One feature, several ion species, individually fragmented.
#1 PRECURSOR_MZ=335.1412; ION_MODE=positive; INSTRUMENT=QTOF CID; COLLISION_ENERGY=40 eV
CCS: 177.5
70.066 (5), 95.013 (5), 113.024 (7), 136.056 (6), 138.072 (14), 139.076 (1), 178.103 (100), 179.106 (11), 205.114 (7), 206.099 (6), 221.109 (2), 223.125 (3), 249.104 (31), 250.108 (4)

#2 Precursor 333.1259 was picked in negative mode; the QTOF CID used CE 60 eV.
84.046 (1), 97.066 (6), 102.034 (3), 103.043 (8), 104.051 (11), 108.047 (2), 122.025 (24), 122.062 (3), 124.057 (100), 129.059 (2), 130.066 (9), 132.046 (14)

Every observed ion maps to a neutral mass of 334.1339 from 335.1412 as [M+H]+, 334.1332 from 333.1259 as [M-H]-.
Question: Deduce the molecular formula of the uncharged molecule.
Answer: C17H19FN2O4
Question: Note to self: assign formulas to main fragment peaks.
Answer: from the [M+H]+ precursor, 249.104 C13H14FN2O2+, 205.114 C12H14FN2+, 178.103 C11H13FN+, 138.072 C8H9FN+, 113.024 C5H5O3+
Question: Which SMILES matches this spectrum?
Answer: Cc1ccc(F)c(N2CCCC(NC(=O)C3(C(=O)O)CC3)C2=O)c1
